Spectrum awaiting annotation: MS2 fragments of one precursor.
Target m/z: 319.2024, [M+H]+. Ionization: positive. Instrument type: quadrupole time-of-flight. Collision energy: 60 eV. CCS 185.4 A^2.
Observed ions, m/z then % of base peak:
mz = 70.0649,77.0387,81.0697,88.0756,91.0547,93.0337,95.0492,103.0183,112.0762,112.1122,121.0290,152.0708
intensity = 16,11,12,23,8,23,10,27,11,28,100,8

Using [M+H]+, the arithmetic 319.2024 - 1.0073 gives 318.1951 Da for M.
Neutral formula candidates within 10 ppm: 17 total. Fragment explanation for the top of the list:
C11H26N8OS +0.3 ppm, 90%
C18H26N2O3 +2.5 ppm, 100%
C13H27ClN6O +5.1 ppm, 75%
The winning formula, C18H26N2O3, shows a +2.5 ppm deviation and RDBE 7.
Working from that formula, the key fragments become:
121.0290 C7H5O2+, loss of C11H22N2O
112.1122 C7H14N+, loss of C11H13NO3
112.0762 C6H10NO+, loss of C12H17NO2
103.0183 C7H3O+, loss of C11H24N2O2
93.0337 C6H5O+, loss of C12H22N2O2
88.0756 C4H10NO+, loss of C14H17NO2
81.0697 C6H9+, loss of C12H18N2O3
77.0387 C6H5+, loss of C12H22N2O3; phenyl
70.0649 C4H8N+, loss of C14H19NO3
Substructure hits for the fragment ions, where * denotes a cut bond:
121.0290 *Oc1ccc(C(*)=O)cc1
112.1122 *N(C)C1CCCCC1
103.0183 *C(=O)c1ccc(*)cc1
93.0337 *Oc1ccc(*)cc1
Record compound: 4-{1-[cyclohexyl(methyl)carbamoyl]ethoxy}-N-methylbenzamide [C18H26N2O3] CNC(=O)c1ccc(OC(C)C(=O)N(C)C2CCCCC2)cc1
